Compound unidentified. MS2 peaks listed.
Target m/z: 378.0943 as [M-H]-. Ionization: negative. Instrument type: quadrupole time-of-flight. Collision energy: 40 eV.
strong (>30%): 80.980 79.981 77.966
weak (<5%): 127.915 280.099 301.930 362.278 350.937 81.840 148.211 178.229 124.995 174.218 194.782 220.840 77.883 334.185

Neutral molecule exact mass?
379.1024
MolecularFormula:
C17H21N3O3S2
Hydrogen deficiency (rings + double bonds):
9
Q: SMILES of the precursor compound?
NS(=O)(=O)c1cc(C(=O)Nc2ccccc2N2CCCCCC2)cs1
